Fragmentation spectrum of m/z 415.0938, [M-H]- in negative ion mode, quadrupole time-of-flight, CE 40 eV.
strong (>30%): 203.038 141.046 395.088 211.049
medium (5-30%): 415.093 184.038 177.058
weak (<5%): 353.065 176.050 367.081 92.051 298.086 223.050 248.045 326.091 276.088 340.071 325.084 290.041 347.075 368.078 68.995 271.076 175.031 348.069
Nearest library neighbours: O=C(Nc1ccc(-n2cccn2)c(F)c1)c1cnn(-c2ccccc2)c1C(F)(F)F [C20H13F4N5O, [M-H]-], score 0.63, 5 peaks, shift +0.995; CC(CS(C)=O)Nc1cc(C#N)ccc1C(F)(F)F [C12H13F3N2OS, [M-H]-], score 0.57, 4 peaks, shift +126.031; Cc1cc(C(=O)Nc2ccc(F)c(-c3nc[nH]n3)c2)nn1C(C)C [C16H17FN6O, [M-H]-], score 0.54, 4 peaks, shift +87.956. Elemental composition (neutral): C19H12F4N6O. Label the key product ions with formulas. 395.088 C19H10F3N6O-, 203.038 C9H4FN4O-, 177.058 C8H6FN4-, 141.046 C9H5N2-, 92.051 C6H6N-. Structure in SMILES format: O=C(Nc1ccc(-c2nc[nH]n2)cc1F)c1cnn(-c2ccccc2)c1C(F)(F)F.
